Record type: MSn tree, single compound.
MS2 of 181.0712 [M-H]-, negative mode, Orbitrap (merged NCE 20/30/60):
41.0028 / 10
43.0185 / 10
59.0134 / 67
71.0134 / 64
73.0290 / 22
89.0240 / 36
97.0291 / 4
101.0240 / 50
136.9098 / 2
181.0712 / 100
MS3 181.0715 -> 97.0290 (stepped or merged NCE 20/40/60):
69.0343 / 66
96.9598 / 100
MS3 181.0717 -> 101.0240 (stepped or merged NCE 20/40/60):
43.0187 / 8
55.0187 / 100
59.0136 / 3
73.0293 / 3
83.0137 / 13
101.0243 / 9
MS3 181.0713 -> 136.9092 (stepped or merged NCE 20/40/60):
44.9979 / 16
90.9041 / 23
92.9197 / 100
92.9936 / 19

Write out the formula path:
C6H13O6- -(CH8O4)-> C5H5O2-
C6H13O6- -(C2H8O3)-> C4H5O3-
1. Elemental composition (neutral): C6H14O6
2. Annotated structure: OCC(O)C(O)C(O)C(O)CO
